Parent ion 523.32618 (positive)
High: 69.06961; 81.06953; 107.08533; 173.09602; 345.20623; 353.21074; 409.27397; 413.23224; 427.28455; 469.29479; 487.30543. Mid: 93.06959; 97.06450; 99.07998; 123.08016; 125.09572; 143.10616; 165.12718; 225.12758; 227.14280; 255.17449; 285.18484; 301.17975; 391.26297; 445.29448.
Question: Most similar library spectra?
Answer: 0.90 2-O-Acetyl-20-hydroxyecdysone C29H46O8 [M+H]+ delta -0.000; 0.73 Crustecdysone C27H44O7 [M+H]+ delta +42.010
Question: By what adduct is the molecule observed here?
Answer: [M+H]+
Question: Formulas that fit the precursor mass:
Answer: C29H45F2N2O2P (+0.4 ppm), C29H46O8 (-0.7 ppm), C27H46ClF3N2O2 (-2.1 ppm); 69 CHNOPSFCl formulas within 5 ppm
Question: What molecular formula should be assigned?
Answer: C29H46O8
Question: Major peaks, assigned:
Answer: 487.30543 C29H43O6+, 427.28455 C27H39O4+, 413.23224 C25H33O5+
Question: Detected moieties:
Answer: ester; ketone; alcohol; steroid-type tetracycle
Question: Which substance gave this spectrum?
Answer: 3-O-Acetyl-20-hydroxyecdysone
Question: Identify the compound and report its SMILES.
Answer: CC(=O)OC1CC2C(=O)C=C3C(CCC4(C)C(C(C)(O)C(O)CCC(C)(C)O)CCC34O)C2(C)CC1O
Question: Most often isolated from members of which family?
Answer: Asteraceae
Question: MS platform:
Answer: Orbitrap ID-X, MSn scans merged into one pseudo-MS2
Question: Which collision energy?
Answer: stepped or merged NCE 15/20/40/60
